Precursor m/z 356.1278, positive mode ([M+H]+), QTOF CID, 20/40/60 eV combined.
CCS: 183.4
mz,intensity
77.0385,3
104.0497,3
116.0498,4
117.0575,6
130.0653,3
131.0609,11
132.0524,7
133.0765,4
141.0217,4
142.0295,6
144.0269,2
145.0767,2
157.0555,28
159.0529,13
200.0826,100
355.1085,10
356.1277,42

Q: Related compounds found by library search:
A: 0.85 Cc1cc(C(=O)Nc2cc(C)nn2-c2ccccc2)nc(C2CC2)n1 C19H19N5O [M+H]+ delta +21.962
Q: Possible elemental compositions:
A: C18H18ClN5O (+1.5 ppm), C10H16F3N7O4 (-3.0 ppm), C11H14F5N7O (+7.1 ppm); 83 CHNOPSFCl formulas within 10 ppm
Q: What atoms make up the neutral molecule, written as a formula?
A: C18H18ClN5O
Q: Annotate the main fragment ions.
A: 200.0826 C11H10N3O+; 141.0217 C6H6ClN2+; 133.0765 C8H9N2+; 131.0609 C8H7N2+; 104.0497 C7H6N+
Q: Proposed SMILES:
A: Cc1cc(NC(=O)c2nc(C(C)C)ncc2Cl)n(-c2ccccc2)n1
